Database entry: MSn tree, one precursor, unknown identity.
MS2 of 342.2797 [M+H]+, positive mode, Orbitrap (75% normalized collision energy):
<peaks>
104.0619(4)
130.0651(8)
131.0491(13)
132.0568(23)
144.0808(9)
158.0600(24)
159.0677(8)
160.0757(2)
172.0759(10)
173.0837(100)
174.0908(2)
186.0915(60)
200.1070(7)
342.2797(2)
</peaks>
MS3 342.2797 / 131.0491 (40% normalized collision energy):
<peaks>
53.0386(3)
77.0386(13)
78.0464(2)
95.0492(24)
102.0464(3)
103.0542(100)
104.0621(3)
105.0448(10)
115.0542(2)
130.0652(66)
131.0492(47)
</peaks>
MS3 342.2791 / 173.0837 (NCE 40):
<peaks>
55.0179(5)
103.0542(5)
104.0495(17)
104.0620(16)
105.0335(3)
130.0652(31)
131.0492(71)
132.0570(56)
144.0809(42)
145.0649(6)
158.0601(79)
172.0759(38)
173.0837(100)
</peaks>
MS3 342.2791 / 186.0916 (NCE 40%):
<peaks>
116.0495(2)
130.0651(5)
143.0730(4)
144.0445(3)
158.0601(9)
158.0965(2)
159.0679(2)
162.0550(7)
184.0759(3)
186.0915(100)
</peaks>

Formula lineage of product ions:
C23H36NO+, minus C12H25 gives C11H11NO+
C23H36NO+, minus C11H24 gives C12H12NO+
{"formula": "C23H35NO", "smiles": "c1cccc2c(=O)cc(CCCCCCCCCCCCC)n(C)c12", "name": "Dihydroevocarpine", "main_genus": "Tetradium"}
